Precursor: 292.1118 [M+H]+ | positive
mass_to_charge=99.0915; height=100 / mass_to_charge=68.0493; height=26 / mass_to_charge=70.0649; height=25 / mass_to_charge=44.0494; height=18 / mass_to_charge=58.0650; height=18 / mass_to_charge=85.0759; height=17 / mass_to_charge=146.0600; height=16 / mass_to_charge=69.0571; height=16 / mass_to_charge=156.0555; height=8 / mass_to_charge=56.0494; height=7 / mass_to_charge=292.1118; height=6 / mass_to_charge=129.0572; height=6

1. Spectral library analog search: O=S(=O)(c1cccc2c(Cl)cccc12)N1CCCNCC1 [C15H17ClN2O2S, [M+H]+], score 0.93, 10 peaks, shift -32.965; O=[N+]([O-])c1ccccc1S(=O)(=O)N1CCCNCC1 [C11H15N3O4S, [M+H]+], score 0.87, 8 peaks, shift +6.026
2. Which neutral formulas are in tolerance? C6H19ClFN7OS (+0.3 ppm), C14H17N3O2S (+1.3 ppm), C11H15F6NO (-4.3 ppm); 19 CHNOPSFCl formulas within 5 ppm
3. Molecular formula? C14H17N3O2S
4. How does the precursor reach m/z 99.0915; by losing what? C9H7NO2S
5. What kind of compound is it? Organoheterocyclic compounds > Isoquinolines and derivatives
6. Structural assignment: O=S(=O)(c1cccc2cnccc12)N1CCCNCC1
7. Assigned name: Fasudil
8. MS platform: Orbitrap ID-X
9. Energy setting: NCE 45
